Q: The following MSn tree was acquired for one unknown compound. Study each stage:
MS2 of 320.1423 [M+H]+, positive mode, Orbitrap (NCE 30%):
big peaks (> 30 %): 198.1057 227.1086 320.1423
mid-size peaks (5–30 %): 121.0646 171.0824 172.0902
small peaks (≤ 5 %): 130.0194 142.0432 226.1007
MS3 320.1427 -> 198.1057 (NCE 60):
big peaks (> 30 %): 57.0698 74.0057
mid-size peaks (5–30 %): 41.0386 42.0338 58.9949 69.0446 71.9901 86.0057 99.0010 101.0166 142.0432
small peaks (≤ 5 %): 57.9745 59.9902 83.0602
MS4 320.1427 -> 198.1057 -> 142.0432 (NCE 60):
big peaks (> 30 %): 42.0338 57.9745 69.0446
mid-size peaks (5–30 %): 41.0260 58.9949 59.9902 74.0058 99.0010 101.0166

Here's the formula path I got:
C16H22N3O2S+ -(C7H6O2)-> C9H16N3S+ -(C4H8)-> C5H8N3S+
1. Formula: C16H21N3O2S
2. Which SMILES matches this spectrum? CC(Oc1ccccc1)C(=O)Nc1nnc(CC(C)(C)C)s1
